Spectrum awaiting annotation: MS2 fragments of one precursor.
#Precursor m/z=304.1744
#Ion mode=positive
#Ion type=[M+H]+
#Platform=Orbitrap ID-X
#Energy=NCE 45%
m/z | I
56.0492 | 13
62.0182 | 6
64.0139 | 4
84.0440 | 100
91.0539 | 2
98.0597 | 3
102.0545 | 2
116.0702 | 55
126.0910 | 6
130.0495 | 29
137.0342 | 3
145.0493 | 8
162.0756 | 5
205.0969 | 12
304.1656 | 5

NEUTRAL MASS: 303.1682
PRECURSOR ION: C14H26NO6+
FORMULA: C14H25NO6
RDBE: 3
GROUPS: ester, methoxy, carbamate
SMILES: O=C(NC(CCC(=O)OC)C(=O)OC(C)(C)C)OC(C)C
